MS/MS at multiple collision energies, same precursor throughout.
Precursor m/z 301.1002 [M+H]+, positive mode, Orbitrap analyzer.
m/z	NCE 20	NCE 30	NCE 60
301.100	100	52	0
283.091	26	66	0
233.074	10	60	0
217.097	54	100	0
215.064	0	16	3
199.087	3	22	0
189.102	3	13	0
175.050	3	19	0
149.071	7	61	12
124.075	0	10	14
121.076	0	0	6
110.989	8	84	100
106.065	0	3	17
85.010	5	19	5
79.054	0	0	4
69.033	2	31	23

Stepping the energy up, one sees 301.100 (C16H17N2O2S+) lose its lead to 110.989 (C5H3OS+).
Question: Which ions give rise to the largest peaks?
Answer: 283.091 C16H15N2OS+; 233.074 C12H13N2OS+; 217.097 C12H13N2O2+; 215.064 C12H11N2S+; 199.087 C12H11N2O+; 189.102 C11H13N2O+; 175.050 C9H7N2O2+; 149.071 C8H9N2O+
Question: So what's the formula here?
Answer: C16H16N2O2S
Question: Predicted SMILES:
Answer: Cc1c(NC(=O)c2cccs2)cccc1NC(=O)C1CC1
Question: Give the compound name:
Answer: N-{3-[(cyclopropylcarbonyl)amino]-2-methylphenyl}thiophene-2-carboxamide
